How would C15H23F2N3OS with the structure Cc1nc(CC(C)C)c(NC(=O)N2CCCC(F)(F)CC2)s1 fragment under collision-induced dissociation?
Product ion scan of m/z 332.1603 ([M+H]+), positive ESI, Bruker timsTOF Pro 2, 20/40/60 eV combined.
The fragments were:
>30%: [197.075 [C9H13N2OS+] 332.161 [C15H24F2N3OS+]]
5-30%: [125.017 [C5H5N2S+] 126.025 [C5H6N2S+] 154.020]
Ion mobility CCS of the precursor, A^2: 178.7
